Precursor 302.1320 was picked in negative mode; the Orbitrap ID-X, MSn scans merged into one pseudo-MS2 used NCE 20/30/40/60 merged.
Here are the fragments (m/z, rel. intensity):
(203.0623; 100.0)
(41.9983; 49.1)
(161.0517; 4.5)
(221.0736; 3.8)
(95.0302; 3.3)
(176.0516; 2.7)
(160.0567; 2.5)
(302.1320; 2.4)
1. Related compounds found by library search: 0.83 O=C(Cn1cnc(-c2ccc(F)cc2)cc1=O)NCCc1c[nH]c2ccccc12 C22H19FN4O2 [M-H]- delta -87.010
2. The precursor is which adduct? [M-H]-
3. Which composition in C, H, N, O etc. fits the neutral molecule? C16H18FN3O2
4. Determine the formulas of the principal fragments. 203.0623 C11H8FN2O-, 161.0517 C9H6FN2-, 95.0302 C6H4F-, 41.9983 CNO-
5. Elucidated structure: CC(C)CNC(=O)Cn1cnc(-c2ccc(F)cc2)cc1=O
